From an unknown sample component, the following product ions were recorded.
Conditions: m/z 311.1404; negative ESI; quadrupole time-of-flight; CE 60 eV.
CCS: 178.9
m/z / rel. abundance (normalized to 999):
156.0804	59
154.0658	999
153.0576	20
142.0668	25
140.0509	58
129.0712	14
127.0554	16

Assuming [M-H]-, what neutral mass results? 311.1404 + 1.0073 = 312.1477 Da.
Accurate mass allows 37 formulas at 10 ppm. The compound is C18H20N2O3 (+0.9 ppm, 10 rings plus double bonds).
MS2 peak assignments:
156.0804 C11H10N-, loss of C7H9NO3
154.0658 C11H8N-, loss of C7H11NO3
140.0509 C10H6N-, loss of C8H13NO3
Candidate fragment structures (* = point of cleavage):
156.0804 *c1ccc(-c2ccccc2)n1C
154.0658 *c1ccc(-c2ccccc2)n1C
140.0509 *c1ccc(-c2ccccc2)n1*
Pretty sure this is Cn1c(C(=O)N2CCC(C)(C(=O)O)C2)ccc1-c1ccccc1 - formula checks out as C18H20N2O3.
